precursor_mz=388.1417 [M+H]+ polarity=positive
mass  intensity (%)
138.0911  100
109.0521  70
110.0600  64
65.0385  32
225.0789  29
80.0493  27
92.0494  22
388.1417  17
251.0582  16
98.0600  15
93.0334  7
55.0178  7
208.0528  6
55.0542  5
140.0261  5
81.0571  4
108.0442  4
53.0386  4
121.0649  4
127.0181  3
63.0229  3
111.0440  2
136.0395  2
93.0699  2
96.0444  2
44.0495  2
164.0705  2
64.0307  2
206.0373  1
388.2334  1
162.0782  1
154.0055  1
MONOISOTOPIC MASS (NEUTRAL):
387.1350
Which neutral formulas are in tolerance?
C17H26Cl2F3NO (+0.2 ppm), C20H22ClN3O3 (-1.4 ppm), C12H22N9O2PS (-2.7 ppm); 57 CHNOPSFCl formulas within 5 ppm
Formula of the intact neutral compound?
C20H22ClN3O3
Looking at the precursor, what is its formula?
C20H23ClN3O3+
Major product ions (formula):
138.0911 C8H12NO+; 110.0600 C6H8NO+; 65.0385 C5H5+
Structure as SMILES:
CCOc1ccccc1NC(=O)NCC1CC(=O)N(c2ccc(Cl)cc2)C1
Instrument:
Orbitrap ID-X, MSn scans merged into one pseudo-MS2
Energy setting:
NCE 15/20/40/60 merged
